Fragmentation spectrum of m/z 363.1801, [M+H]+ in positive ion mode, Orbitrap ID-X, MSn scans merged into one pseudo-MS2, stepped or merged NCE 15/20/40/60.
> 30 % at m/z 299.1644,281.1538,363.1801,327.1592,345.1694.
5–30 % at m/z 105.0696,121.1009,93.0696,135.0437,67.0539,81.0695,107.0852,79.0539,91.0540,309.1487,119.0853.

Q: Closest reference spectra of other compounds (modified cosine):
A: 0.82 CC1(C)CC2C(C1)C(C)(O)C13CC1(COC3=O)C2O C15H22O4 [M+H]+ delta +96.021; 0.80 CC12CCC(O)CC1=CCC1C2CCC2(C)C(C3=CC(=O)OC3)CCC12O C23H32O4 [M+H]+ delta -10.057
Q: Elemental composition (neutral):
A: C20H26O6
Q: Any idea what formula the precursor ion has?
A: C20H27O6+
Q: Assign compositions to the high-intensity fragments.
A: 327.1592 C20H23O4+, 299.1644 C19H23O3+, 281.1538 C19H21O2+
Q: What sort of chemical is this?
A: Lipids and lipid-like molecules > Prenol lipids
Q: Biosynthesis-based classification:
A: Terpenoids / Diterpenoids
Q: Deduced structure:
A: C=C1C(=O)C23CC1CC(O)C2C12COC(O)C1C(C)(C)CCC2OC3=O
Q: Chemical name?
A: Nodosin
Q: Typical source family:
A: Lamiaceae
